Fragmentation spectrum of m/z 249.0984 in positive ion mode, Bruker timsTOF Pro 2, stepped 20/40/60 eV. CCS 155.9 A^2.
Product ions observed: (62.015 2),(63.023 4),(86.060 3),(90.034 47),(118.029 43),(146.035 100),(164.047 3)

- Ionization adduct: [M+H]+
- Any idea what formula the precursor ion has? C11H13N4O3+
- Exercise: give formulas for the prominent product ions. 146.035 C7H4N3O+
- Predicted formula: C11H12N4O3
- Deduced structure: O=C(O)CCCNC(=O)c1ccc2[nH]nnc2c1
